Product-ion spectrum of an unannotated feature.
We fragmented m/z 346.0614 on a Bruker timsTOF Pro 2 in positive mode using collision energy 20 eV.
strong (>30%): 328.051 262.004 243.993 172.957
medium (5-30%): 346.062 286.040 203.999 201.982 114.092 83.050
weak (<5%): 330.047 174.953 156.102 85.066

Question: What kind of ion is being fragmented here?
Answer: [M+H]+
Question: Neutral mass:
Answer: 345.0535
Question: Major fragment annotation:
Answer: 328.051 C15H16Cl2NO3+, 243.993 C10H8Cl2NO2+, 172.957 C7H3Cl2O+
Question: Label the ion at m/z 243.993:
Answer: C10H8Cl2NO2+
Question: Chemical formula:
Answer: C15H17Cl2NO4
Question: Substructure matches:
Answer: carboxylic acid, amide, benzene ring, aryl chloride
Question: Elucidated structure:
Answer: O=C(c1cccc(Cl)c1Cl)N(CCC(=O)O)C1CCOCC1
Question: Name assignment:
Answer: 3-[1-(2,3-dichlorophenyl)-N-(oxan-4-yl)formamido]propanoic acid
